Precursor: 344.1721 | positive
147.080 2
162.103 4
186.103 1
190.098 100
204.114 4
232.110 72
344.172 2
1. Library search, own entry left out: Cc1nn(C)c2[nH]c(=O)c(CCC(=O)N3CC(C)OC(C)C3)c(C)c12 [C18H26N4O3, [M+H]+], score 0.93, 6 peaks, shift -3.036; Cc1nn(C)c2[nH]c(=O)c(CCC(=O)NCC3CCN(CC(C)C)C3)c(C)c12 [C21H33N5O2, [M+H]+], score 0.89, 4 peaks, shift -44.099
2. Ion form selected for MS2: [M+H]+
3. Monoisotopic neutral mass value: 343.1644
4. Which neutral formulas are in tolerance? C17H21N5O3 (+1.1 ppm), C12H21F4N5O2 (+4.9 ppm), C17H21F4N3 (-6.8 ppm); 42 CHNOPSFCl formulas within 10 ppm
5. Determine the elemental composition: C17H21N5O3
6. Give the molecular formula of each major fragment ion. 232.110 C12H14N3O2+, 190.098 C10H12N3O+, 162.103 C9H12N3+
7. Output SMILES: Cc1cc(CNC(=O)CCc2c(C)c3c(C)nn(C)c3[nH]c2=O)no1
8. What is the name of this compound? N-[(5-methyl-1,2-oxazol-3-yl)methyl]-3-{1,3,4-trimethyl-6-oxo-1H,6H,7H-pyrazolo[3,4-b]pyridin-5-yl}propanamide
9. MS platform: Bruker timsTOF Pro 2
10. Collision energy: stepped 20/40/60 eV
11. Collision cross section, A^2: 184.0
